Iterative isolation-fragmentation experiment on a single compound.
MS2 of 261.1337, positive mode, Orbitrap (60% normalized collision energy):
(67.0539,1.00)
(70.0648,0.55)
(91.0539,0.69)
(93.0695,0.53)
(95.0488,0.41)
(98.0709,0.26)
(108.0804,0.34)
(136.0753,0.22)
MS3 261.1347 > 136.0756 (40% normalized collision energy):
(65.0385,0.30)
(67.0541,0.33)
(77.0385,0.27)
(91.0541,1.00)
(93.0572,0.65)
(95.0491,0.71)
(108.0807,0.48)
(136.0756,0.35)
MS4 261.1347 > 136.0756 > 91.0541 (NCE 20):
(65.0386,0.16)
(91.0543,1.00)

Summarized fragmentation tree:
C13H17N4O2+ -(C5H7N3O)-> C8H10NO+ -(CH3NO)-> C7H7+
adduct	[M+H]+
formula	C13H16N4O2
smiles	CC(C)c1cc(C(=O)Nc2ccnn2C)cc(=O)[nH]1
